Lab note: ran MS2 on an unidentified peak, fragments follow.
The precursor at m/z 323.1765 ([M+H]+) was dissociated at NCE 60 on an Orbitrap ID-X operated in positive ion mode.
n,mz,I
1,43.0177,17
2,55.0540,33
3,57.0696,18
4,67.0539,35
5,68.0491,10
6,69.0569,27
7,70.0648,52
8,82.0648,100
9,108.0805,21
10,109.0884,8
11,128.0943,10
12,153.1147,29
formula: C17H23FN2O3
groups: amide, tertiary amine, benzene ring, pyrrolidine, aryl fluoride
smiles: O=C(COc1ccc(F)cc1)NC1CCN(C2CCOCC2)C1
